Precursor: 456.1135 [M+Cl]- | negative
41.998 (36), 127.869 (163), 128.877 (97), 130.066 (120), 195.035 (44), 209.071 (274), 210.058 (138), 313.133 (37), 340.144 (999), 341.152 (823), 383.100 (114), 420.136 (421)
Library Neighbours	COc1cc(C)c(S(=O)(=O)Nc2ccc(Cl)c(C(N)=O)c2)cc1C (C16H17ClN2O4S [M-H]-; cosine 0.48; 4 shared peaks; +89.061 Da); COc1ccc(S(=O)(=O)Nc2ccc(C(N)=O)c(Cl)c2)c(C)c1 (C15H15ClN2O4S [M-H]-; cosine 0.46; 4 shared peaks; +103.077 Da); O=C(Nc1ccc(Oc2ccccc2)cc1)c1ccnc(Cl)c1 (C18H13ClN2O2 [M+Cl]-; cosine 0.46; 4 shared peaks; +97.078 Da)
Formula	C23H23N3O3S
Fragments	420.136 C23H22N3O3S-; 341.152 C22H19N3O-; 209.071 C13H9N2O-
Neutral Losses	ClH (hydrogen chloride) to 420.136
Diagnostic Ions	41.998 = cyanate
Smiles	CS(=O)(=O)N1CCCc2cc(C(=O)Nc3ccc(Cc4ccncc4)cc3)ccc21
Instrument	Orbitrap ID-X, MSn scans merged into one pseudo-MS2
Collision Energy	NCE 15/20/40/60 merged
